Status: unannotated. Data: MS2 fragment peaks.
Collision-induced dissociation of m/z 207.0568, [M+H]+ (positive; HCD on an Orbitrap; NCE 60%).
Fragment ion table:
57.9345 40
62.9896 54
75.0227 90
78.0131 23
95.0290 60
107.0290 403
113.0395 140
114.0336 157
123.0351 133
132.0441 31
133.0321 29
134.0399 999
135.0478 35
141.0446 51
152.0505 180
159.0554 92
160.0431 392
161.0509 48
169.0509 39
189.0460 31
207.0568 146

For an [M+H]+ ion, the uncharged species has mass 207.0568 - 1.0073 = 206.0495 Da.
6 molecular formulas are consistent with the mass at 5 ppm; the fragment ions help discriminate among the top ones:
C11H11O2P -0.7 ppm, 17%
C10H7FN2O2 +1.8 ppm, 95%
C7H8F2N2O3 -3.8 ppm, 7%
The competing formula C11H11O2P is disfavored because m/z 159.0554, explained by C10H7FN2O2 as C9H7N2O+, is not a subformula ion of it.
Selected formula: C10H7FN2O2 (error +1.8 ppm, RDBE 8).
Can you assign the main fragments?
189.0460 C10H6FN2O+, loss of water (H2O)
161.0509 C9H6FN2+, loss of formic acid (or H2O + CO) (CH2O2)
160.0431 C9H5FN2+, loss of CH3O2
159.0554 C9H7N2O+, loss of CHFO
141.0446 C9H5N2+, loss of CH3FO2
95.0290 C6H4F+, loss of C4H4N2O2
75.0227 C6H3+, loss of C4H5FN2O2
The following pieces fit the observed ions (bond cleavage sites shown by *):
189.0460 *C(=O)c1ccn(-c2ccc(F)cc2)n1
161.0509 *c1ccn(-c2ccc(F)cc2)n1
160.0431 *c1ccn(-c2ccc(F)cc2)n1
141.0446 *c1ccc(-n2ccc(*)n2)cc1
It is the C10H7FN2O2 compound drawn as c1cc(-n2ccc(C(=O)O)n2)ccc1F.
